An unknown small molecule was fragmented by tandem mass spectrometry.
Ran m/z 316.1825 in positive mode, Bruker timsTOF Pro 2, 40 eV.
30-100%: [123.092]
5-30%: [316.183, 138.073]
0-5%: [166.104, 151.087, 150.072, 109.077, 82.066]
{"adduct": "[M+H]+", "formula": "C18H22FN3O", "smiles": "Cc1ccc(F)c2c1N(C(=O)Cc1c(C)nn(C)c1C)CCC2"}
